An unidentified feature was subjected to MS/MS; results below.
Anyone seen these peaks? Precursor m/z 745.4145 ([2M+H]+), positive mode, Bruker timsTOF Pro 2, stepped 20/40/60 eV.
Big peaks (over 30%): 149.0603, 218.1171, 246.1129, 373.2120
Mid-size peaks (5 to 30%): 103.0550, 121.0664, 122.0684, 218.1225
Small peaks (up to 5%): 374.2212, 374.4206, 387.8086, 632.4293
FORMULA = C21H28N2O4
SMILES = CCOc1ccccc1C(=O)N1CCCC1C(=O)N1CCOC2(CCC2)C1
